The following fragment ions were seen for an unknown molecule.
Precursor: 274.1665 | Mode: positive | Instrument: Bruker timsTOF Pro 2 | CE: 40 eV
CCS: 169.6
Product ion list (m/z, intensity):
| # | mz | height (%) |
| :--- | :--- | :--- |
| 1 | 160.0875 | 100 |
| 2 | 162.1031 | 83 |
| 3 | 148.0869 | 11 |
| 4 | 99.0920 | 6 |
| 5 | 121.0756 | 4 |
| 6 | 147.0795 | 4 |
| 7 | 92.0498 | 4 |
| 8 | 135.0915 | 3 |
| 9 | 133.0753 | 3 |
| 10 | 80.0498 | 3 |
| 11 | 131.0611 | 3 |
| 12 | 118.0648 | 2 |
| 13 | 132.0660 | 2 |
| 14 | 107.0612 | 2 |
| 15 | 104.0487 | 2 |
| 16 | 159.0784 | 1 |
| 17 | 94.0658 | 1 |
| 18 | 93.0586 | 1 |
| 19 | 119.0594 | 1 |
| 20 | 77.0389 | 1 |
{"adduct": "[M+H]+", "neutral_mass": "273.1590", "precursor_ion": "C14H20N5O+", "fragments": "162.1031 C9H12N3+, 160.0875 C9H10N3+, 148.0869 C8H10N3+, 99.0920 C5H11N2+, 92.0498 C6H6N+", "formula": "C14H19N5O", "rdbe": "8", "groups": "lactam; tertiary amine; pyridine; piperazine; pyrazole", "smiles": "Cc1nn(C)c2ncc(CN3CC(=O)NC(C)C3)cc12"}
